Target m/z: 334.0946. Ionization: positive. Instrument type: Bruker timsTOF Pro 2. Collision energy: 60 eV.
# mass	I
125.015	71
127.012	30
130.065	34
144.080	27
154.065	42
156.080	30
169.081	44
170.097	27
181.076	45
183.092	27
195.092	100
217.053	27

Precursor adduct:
[M+H]+
Peak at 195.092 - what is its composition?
C13H11N2+
If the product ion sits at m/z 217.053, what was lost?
C4H7NO3
Predicted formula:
C16H16ClN3O3
Annotation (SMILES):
Cc1ccc(-n2ncc(C(=O)OCC(N)=O)c2C2CC2)cc1Cl
Name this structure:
carbamoylmethyl 1-(3-chloro-4-methylphenyl)-5-cyclopropyl-1H-pyrazole-4-carboxylate
